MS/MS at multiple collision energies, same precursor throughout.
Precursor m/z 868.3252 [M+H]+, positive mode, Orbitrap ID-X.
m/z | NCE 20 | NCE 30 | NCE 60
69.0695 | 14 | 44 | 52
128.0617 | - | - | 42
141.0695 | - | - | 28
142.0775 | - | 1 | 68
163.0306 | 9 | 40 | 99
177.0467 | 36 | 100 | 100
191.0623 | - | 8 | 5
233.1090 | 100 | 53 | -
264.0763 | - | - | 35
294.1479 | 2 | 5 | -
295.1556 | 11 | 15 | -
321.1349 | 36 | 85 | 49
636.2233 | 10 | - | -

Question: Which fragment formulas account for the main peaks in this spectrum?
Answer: 233.1090 C15H18Cl+; 69.0695 C5H9+
Question: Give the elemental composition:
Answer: C45H50ClN7O7S
Question: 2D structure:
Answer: CC1(C)CCC(CN2CCN(c3ccc(C(=O)NS(=O)(=O)c4ccc(NCC5CCOCC5)c([N+](=O)[O-])c4)c(Oc4cnc5[nH]ccc5c4)c3)CC2)=C(c2ccc(Cl)cc2)C1
Question: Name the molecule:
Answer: Venetoclax
